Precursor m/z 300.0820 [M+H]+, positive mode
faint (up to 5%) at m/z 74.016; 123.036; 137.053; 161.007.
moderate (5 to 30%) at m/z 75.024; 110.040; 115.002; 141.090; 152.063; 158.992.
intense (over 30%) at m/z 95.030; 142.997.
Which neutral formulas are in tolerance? C7H18ClN7S2 (-2.1 ppm), C12H14FN3O3S (+2.5 ppm), C11H19ClFNO3S (-3.7 ppm), C14H12F3NO3 (-7.4 ppm); 46 CHNOPSFCl formulas within 10 ppm. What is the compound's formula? C12H14FN3O3S. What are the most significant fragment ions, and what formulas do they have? 158.992 C6H4FO2S+; 142.997 C6H4FOS+; 115.002 C5H4FS+; 95.030 C6H4F+. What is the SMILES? CC(C)(C)c1nc(NS(=O)(=O)c2cccc(F)c2)no1. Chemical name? N-(5-tert-butyl-1,2,4-oxadiazol-3-yl)-3-fluorobenzene-1-sulfonamide. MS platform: Bruker timsTOF Pro 2. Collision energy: 40 eV. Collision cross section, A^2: 164.3.
